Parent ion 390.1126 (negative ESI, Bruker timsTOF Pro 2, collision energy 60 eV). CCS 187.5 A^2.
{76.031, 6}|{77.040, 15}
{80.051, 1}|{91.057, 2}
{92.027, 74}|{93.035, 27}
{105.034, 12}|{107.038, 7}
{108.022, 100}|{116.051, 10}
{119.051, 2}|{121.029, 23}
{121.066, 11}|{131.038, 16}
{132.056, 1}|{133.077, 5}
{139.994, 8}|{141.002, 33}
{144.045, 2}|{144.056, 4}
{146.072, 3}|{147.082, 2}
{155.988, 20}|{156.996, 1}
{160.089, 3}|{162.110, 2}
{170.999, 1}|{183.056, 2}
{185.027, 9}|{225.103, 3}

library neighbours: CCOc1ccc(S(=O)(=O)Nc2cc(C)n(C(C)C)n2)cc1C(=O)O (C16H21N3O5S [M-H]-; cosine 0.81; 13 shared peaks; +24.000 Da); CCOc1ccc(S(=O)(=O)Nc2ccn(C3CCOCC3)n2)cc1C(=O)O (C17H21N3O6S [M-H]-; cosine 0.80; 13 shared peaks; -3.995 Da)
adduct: [M-H]-
formula: C18H21N3O5S
smiles: c1(C2=CCN(S(=O)(=O)c3ccc(OCC)c(C(=O)O)c3)CC2)ccnn1C
name: 2-ethoxy-5-{[4-(1-methyl-1H-pyrazol-5-yl)-1,2,3,6-tetrahydropyridin-1-yl]sulfonyl}benzoic acid
